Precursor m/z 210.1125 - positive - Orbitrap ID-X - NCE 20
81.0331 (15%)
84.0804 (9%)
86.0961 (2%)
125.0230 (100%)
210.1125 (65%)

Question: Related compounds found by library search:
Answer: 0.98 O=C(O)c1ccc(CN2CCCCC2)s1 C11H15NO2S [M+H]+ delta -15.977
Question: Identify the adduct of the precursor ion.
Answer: [M+H]+
Question: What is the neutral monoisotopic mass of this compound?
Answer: 209.1052
Question: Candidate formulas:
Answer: C11H15NO3 (+0.1 ppm), C9H17F2NS (+1.2 ppm), C6H16ClN5O (+4.2 ppm)
Question: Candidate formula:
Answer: C11H15NO3
Question: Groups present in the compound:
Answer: carboxylic acid, tertiary amine, piperidine, furan
Question: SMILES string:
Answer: O=C(O)c1ccc(CN2CCCCC2)o1
